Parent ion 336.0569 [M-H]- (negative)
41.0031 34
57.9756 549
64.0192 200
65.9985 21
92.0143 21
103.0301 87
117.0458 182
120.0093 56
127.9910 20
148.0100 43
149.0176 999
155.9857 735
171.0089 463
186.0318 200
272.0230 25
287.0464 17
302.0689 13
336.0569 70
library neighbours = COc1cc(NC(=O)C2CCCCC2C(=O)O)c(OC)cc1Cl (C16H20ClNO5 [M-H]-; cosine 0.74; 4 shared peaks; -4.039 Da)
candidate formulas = C12H20Cl2F3NS (-1.1 ppm), C14H5F2N9 (+1.7 ppm), C15H16ClN3O2S (-3.0 ppm); 46 CHNOPSFCl formulas within 5 ppm
formula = C15H16ClN3O2S
fragments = 171.0089 C7H6ClNO2-; 149.0176 C7H5N2S-; 57.9756 CNS-
smiles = COc1cc(NC(=S)NCc2cccnc2)c(OC)cc1Cl
instrument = Orbitrap ID-X, MSn scans merged into one pseudo-MS2
collision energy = merged NCE 20/30/40/60
